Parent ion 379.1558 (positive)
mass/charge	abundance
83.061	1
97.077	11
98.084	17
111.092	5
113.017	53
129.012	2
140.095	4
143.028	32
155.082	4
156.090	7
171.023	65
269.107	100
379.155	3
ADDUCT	[M+H]+
CANDIDATE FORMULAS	C16H22N6O3S (+2.9 ppm), C9H25ClFN8O3P (+6.7 ppm), C24H23FOS (+8.4 ppm), C16H24F6OS (+8.8 ppm); 112 CHNOPSFCl formulas within 10 ppm
FORMULA	C16H22N6O3S
FRAGMENTS	269.107 C11H17N4O2S+; 155.082 C7H11N2O2+; 143.028 C5H7N2OS+; 113.017 C4H5N2S+; 111.092 C6H11N2+; 98.084 C5H10N2+; 97.077 C5H9N2+
GROUPS	amide, tertiary amine, piperazine
SMILES	Cc1nnc(COCC(=O)N2CCN(C)C(c3nc(C4CC4)no3)C2)s1
INSTRUMENT	Bruker timsTOF Pro 2
COLLISION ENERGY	20/40/60 eV combined
CCS	185.0
